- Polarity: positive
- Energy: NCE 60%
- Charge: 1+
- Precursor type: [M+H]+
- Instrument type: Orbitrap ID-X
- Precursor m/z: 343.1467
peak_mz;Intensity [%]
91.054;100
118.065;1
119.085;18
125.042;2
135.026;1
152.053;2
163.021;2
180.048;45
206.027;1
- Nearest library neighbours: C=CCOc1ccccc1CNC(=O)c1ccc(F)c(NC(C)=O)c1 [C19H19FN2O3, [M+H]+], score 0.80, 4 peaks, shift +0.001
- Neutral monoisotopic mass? 342.1402
- Which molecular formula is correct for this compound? C19H22N2O2S
- Neutral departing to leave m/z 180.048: C10H13NO
- Tentative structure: CCC(C(=O)Nc1sc2c(c1C(N)=O)CCCC2)c1ccccc1
